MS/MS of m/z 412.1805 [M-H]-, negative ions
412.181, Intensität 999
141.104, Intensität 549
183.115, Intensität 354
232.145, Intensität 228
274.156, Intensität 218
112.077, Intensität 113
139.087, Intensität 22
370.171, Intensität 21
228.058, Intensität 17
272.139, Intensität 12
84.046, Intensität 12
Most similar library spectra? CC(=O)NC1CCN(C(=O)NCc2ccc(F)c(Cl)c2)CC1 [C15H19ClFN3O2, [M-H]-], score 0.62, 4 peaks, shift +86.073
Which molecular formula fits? C23H28ClN3O2
Total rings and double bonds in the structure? 11
Assigned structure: C(C)(c1ccc(Cl)cc1)N(CC(=O)NC1CCN(C(C)=O)CC1)c1ccccc1
Instrument: Bruker timsTOF Pro 2
Energy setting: stepped 20/40/60 eV
CCS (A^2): 206.5
